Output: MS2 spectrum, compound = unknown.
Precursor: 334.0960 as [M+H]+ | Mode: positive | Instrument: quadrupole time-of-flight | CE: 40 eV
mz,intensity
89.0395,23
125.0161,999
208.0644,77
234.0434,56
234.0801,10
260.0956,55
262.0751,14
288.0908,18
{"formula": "C16H16ClN3O3", "smiles": "O=C(O)C1CCC1C(=O)Nc1nccn1Cc1ccccc1Cl"}
